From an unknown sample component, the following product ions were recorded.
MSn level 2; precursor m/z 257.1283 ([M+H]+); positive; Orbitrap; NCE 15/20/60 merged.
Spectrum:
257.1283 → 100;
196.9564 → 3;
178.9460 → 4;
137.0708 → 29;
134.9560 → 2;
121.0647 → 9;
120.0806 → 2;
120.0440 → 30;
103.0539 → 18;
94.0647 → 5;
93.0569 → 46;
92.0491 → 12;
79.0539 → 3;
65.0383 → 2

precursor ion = C15H17N2O2+
fragments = 137.0708 C7H9N2O+; 120.0440 C7H6NO+; 103.0539 C8H7+; 93.0569 C6H7N+; 92.0491 C6H6N+
formula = C15H16N2O2
rdbe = 9
groups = amide, alcohol, benzene ring, pyridine
smiles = O=C(Cc1cccnc1)NC(CO)c1ccccc1
